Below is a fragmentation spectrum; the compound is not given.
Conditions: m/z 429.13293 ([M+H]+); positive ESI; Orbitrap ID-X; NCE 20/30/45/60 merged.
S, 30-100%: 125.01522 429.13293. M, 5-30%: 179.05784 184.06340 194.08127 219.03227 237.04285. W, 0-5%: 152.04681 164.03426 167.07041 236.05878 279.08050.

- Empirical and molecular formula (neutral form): C21H21ClN4O4
- Annotated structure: COc1ccc(C=NNC(=O)c2ccn(Cc3ccc(Cl)cc3)n2)c(OC)c1OC
